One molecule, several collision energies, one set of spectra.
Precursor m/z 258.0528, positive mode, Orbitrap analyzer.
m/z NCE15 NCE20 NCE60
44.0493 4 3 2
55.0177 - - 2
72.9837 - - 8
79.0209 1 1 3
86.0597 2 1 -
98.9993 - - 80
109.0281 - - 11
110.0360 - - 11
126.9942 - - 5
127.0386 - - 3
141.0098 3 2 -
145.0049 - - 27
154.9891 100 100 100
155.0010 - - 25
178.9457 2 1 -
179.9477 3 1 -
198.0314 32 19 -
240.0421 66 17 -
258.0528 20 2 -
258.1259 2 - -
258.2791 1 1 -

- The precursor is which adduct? [M+H]+
- Suggest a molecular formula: C11H12ClNO4
- Inferred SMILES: CN(CCC(=O)O)C(=O)c1cc(O)ccc1Cl
